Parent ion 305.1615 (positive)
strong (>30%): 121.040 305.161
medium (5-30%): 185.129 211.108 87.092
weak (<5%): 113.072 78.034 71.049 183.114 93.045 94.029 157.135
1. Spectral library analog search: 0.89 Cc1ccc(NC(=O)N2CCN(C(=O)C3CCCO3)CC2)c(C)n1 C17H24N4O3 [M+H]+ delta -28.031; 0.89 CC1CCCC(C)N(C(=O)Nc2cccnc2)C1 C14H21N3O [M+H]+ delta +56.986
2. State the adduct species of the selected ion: [M+H]+
3. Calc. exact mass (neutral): 304.1535
4. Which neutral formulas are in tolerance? C15H20N4O3 (+2.2 ppm), C10H21ClN8O (+5.1 ppm), C12H24N4O3S (-8.8 ppm); 20 CHNOPSFCl formulas within 10 ppm
5. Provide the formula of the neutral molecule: C15H20N4O3
6. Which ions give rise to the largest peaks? 211.108 C10H15N2O3+; 185.129 C9H17N2O2+; 121.040 C6H5N2O+; 113.072 C5H9N2O+; 87.092 C4H11N2+
7. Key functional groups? amide, urea, pyridine, piperazine
8. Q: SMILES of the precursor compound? O=C(Nc1cccnc1)N1CCN(C(=O)C2CCCO2)CC1
9. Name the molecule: 4-(oxolane-2-carbonyl)-N-(pyridin-3-yl)piperazine-1-carboxamide
10. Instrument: Bruker timsTOF Pro 2
11. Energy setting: stepped 20/40/60 eV
12. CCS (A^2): 170.2
